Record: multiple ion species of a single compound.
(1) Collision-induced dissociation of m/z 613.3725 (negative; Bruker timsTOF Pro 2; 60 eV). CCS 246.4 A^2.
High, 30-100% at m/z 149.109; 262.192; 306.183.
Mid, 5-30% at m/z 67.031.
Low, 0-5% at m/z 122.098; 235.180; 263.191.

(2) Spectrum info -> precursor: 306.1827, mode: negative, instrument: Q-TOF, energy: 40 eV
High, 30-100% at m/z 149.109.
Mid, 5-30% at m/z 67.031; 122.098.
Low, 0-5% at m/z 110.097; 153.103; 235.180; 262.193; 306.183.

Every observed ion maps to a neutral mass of 307.1899 from 613.3725 as [2M-H]-, 307.1900 from 306.1827 as [M-H]-.
{"formula": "C16H25N3O3", "fragments": "from the [M-H]- precursor, 149.109 C9H13N2-; 67.031 C3H3N2-", "smiles": "CC(C)(C)C(NC(=O)c1cnn(C2CCCCC2)c1)C(=O)O"}
